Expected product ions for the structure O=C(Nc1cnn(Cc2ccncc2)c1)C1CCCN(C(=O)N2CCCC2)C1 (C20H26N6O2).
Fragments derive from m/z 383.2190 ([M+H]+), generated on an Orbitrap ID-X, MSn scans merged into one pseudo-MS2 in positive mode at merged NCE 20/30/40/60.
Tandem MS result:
medium [5-30%]: 383.2187, 312.1457, 268.1558, 175.0978, 84.0808 | large [30-100%]: 209.1285, 98.0600, 55.0542
